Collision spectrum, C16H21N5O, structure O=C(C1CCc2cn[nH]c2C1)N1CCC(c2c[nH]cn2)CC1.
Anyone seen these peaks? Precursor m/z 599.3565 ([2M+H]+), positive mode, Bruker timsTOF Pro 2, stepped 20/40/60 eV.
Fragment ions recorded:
**big peaks** 300.1830 [C16H22N5O+]
**mid-size peaks** 152.1184 [C8H14N3+]
**small peaks** 111.0792 [C7H11O+]	133.0750 [C8H9N2+]	135.0833	189.1024 [C11H13N2O+]
Collision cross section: 243.9
